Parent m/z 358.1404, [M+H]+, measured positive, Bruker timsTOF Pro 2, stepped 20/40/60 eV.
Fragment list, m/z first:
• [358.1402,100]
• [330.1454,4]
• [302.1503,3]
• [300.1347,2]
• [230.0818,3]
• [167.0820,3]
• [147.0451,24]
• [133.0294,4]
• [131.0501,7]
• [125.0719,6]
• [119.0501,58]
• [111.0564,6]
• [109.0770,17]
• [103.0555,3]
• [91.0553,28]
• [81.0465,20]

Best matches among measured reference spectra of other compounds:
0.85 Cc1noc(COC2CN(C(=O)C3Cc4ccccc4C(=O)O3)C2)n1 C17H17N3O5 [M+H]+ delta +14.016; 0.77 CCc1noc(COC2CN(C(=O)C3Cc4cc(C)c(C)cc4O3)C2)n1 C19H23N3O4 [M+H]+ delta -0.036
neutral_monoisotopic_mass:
357.1325
Deduce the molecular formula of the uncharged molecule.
C18H19N3O5
Which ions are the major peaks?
147.0451 C9H7O2+, 119.0501 C8H7O+, 91.0553 C7H7+
Connectivity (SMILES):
CCc1noc(COC2CN(C(=O)C3Cc4ccccc4C(=O)O3)C2)n1
